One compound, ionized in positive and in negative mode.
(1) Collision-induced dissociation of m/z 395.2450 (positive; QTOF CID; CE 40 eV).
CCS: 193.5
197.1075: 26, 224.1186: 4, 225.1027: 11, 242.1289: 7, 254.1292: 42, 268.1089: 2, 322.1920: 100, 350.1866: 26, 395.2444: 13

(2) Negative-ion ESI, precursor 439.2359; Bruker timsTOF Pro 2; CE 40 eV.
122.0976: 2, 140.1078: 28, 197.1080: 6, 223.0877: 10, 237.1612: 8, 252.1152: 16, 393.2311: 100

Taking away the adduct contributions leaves 394.2377 from 395.2450 as [M+H]+; 394.2377 from 439.2359 as [M+HCOO]-.
Formula	C23H30N4O2
Fragments	from the [M+HCOO]- precursor, 393.2311 C23H29N4O2-; 252.1152 C15H14N3O-; 237.1612 C13H21N2O2-; 223.0877 C14H11N2O-; 140.1078 C8H14NO-
Smiles	C(NC(=O)C1CCn2c(cnc2-c2ccccc2)C1)C1(C(=O)N(C)C)CCCC1
